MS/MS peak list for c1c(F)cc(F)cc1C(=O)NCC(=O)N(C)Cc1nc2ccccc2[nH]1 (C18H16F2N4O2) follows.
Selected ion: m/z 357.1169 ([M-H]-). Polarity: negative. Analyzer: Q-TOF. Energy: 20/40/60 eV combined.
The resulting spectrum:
- up to 5%: 93.015 [C6H2F-], 132.026 [C8H3FN-], 158.072 [C9H8N3-]
- 5 to 30%: 113.021 [C6H3F2-], 113.036 [C4H5N2O2-], 117.046, 130.054 [C8H6N2-], 152.032 [C8H4F2N-], 227.065 [C10H9F2N2O2-]
- over 30%: 160.088 [C9H10N3-], 196.022 [C9H4F2NO2-], 357.118 [C18H15F2N4O2-]
